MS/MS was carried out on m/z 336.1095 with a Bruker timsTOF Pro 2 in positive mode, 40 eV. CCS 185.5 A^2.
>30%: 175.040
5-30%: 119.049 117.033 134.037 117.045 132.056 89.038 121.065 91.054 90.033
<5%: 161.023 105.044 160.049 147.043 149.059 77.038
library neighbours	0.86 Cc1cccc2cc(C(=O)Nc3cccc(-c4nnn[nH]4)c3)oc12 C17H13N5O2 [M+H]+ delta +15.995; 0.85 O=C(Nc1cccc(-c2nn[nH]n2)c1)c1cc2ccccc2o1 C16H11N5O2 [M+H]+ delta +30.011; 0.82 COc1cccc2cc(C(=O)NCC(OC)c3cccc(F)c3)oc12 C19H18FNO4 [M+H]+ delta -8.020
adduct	[M+H]+
neutral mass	335.1018
formula	C17H13N5O3
fragments	175.040 C10H7O3+, 161.023 C9H5O3+, 121.065 C8H9O+, 119.049 C8H7O+, 117.033 C8H5O+, 91.054 C7H7+, 90.033 C6H4N+, 89.038 C7H5+
rdbe	14
smiles	COc1cccc2cc(C(=O)Nc3cccc(-c4nnn[nH]4)c3)oc12
